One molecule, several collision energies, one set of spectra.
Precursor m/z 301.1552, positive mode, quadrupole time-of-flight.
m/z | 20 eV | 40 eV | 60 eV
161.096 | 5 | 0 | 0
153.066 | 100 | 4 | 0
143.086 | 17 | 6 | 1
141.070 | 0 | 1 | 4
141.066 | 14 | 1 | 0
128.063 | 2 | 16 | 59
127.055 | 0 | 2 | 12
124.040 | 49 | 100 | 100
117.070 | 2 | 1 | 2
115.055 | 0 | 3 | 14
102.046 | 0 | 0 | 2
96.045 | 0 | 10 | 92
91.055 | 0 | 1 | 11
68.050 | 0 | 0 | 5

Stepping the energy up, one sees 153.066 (C7H9N2O2+) lose its lead to 124.040 (C6H6NO2+).
1. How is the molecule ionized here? [M+H]+
2. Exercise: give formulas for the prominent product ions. 153.066 C7H9N2O2+, 143.086 C11H11+, 141.066 C6H9N2O2+, 128.063 C10H8+, 127.055 C10H7+, 124.040 C6H6NO2+, 115.055 C9H7+, 96.045 C5H6NO+
3. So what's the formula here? C17H20N2O3
4. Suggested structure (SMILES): c1(CC)nc(C(=O)NCC2CCOC2c2ccccc2)co1
